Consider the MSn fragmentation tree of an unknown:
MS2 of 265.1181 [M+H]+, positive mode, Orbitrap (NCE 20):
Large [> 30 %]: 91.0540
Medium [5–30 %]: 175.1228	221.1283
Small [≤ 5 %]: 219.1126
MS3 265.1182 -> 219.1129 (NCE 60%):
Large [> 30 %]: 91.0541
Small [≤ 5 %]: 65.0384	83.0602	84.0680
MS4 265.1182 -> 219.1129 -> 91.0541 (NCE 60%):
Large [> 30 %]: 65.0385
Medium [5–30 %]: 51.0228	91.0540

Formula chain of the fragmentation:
C13H17N2O4+ -(CH2O2)-> C12H15N2O2+ -(C5H8N2O2)-> C7H7+
1. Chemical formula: C13H16N2O4
2. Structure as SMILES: O=C(O)C1CN(C(=O)OCc2ccccc2)CCN1
